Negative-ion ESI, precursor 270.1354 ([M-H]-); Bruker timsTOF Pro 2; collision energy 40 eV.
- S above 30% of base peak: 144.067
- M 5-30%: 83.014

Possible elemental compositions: C13H21NO5 (+2.6 ppm), C11H23F2NO2S (+3.4 ppm), C6H19ClFN9 (-3.4 ppm), C13H22ClN3O (-9.1 ppm); 13 CHNOPSFCl formulas within 10 ppm. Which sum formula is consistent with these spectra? C13H21NO5. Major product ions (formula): 144.067 C6H10NO3-, 83.014 C4H3O2-. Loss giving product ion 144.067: C7H10O2. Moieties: carboxylic acid; amide; methoxy; morpholine. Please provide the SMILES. COC1(CC(=O)N2CCOCC2CC(=O)O)CCC1.
